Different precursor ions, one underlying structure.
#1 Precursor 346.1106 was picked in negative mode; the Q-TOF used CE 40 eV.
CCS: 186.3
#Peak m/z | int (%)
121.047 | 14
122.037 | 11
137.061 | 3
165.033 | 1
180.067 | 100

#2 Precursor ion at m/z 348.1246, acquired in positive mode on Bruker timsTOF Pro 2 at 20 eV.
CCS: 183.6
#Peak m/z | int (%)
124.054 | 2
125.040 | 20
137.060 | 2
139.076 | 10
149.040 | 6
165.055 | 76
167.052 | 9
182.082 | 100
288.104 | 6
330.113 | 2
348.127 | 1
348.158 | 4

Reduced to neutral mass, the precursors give 347.1179 from 346.1106 as [M-H]-; 347.1173 from 348.1246 as [M+H]+.
FORMULA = C18H18FNO5
FRAGMENTS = from the [M+H]+ precursor, 288.104 C16H15FNO3+, 167.052 C9H8FO2+, 149.040 C9H6FO+
SMILES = c1(OC)cc(OC)cc(C(=O)NC(CC(=O)O)c2ccc(F)cc2)c1
